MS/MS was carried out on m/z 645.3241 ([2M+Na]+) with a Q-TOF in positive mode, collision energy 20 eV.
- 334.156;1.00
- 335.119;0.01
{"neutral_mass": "311.1667", "formula": "C15H25N3O2S", "fragments": "334.156 C15H25N3NaO2S+"}
